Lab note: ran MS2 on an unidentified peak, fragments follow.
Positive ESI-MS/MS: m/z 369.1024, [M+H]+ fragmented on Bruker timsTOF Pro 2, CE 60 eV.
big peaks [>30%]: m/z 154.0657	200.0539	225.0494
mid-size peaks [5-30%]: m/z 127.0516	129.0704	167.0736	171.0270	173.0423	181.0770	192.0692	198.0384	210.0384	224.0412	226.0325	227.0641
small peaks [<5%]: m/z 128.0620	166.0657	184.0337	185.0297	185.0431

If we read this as [M+H]+, the neutral should be 369.1024 - 1.0073 = 368.0951 Da.
Accurate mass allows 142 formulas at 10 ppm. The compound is C18H16N4O3S (+2.2 ppm, 13 rings plus double bonds).
Reading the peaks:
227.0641 C13H11N2S+, loss of C5H6N2O3
226.0325 C13H8NOS+, loss of C5H9N3O2
225.0494 C13H9N2S+, loss of C5H8N2O3
210.0384 C13H8NS+, loss of C5H9N3O3
127.0516 C5H7N2O2+, loss of C13H10N2OS
Which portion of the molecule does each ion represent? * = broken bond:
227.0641 *c1ncnc2scc(-c3ccc(C)cc3)c12
225.0494 *c1ncnc2scc(-c3ccc(C)cc3)c12
127.0516 *CC(=O)N1CCNC1=O
Correct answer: C1CNC(=O)N1C(=O)COc1ncnc2scc(-c3ccc(C)cc3)c12 with formula C18H16N4O3S
